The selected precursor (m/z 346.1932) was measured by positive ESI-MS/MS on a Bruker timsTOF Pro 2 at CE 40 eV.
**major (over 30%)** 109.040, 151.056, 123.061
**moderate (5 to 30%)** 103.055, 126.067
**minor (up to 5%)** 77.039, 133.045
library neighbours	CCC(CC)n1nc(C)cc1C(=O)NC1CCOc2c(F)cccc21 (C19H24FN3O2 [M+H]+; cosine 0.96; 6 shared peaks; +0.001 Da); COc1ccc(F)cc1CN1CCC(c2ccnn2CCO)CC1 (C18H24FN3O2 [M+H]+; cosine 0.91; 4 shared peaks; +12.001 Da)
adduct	[M+H]+
formula	C19H24FN3O2
fragments	151.056 C9H8FO+, 123.061 C8H8F+
smiles	CCC(CC)n1nc(C)cc1C(=O)NC1CCOc2ccc(F)cc21
